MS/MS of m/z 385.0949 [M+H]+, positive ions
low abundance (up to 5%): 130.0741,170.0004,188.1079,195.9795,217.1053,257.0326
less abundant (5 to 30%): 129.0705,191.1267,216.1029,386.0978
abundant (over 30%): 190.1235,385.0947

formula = C16H15F3N4O2S
precursor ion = C16H16F3N4O2S+
fragments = 216.1029 C13H14NO2+; 195.9795 C4HF3N3OS+; 190.1235 C12H16NO+
smiles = O=C(Nc1nnc(C(F)(F)F)s1)N1CCOC2(CCc3ccccc32)C1
instrument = Bruker timsTOF Pro 2
collision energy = 20 eV
ccs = 182.9
